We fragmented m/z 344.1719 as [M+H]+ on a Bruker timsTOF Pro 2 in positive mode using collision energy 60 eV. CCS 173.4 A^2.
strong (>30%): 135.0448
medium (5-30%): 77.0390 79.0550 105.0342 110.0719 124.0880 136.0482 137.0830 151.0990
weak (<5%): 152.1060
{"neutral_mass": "343.1644", "precursor_ion": "C17H22N5O3+", "fragments": "151.0990 C7H11N4+, 135.0448 C8H7O2+, 110.0719 C5H8N3+, 105.0342 C7H5O+, 77.0390 C6H5+", "diagnostic_ions": "135.0448 = methylenedioxybenzyl or methoxybenzoyl, 77.0390 = phenyl", "formula": "C17H21N5O3", "rdbe": "10", "groups": "amide, tertiary amine, benzene ring", "smiles": "C(NC(=O)CN1CCn2c(CC)nnc2C1)c1ccc2c(c1)OCO2", "name": "N-[(1,3-dioxaindan-5-yl)methyl]-2-{3-ethyl-5H,6H,7H,8H-[1,2,4]triazolo[4,3-a]pyrazin-7-yl}acetamide"}
